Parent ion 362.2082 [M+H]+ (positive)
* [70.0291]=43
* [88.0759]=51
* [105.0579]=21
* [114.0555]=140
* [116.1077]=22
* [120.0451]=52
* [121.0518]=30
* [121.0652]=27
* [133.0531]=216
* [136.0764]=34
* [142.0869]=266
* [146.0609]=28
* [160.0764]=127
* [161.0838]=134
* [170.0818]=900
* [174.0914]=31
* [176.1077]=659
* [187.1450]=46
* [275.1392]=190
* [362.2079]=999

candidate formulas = C19H27N3O4 (+2.1 ppm), C16H31ClF3NO2 (+3.8 ppm), C15H31F3NO3P (+4.3 ppm), C17H26F3N3O2 (+8.9 ppm); 36 CHNOPSFCl formulas within 10 ppm
formula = C19H27N3O4
fragments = 275.1392 C15H19N2O3+, 176.1077 C11H14NO+, 170.0818 C8H12NO3+, 142.0869 C7H12NO2+, 133.0531 C8H7NO+
neutral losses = C4H9NO (morpholine) to 275.1392
smiles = COc1ccccc1N1CCC(NC(=O)CCC(=O)N2CCOCC2)C1
name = N-[1-(2-methoxyphenyl)pyrrolidin-3-yl]-4-(morpholin-4-yl)-4-oxobutanamide
instrument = Bruker timsTOF Pro 2
collision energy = stepped 20/40/60 eV
ccs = 189.7
